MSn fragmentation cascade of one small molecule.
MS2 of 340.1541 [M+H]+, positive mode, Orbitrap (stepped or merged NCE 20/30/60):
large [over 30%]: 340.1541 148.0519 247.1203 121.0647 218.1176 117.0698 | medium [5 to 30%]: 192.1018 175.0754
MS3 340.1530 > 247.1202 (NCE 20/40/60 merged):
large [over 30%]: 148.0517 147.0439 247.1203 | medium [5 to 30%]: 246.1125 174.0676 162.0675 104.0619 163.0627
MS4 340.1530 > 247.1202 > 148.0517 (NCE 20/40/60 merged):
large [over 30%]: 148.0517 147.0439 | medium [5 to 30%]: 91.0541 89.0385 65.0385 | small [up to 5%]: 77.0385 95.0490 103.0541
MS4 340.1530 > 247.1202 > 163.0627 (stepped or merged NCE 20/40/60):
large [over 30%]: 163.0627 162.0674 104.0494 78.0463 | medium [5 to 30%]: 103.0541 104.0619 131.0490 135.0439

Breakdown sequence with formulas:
C20H22NO4+ -(C6H5O)-> C14H17NO3+ -(C5H9NO)-> C9H8O2+
C20H22NO4+ -(C6H5O)-> C14H17NO3+ -(C5H8O)-> C9H9NO2+
formula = C20H21NO4
smiles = O1COc2ccc(C3CCN(C(=O)C(C)Oc4ccccc4)C3)cc21
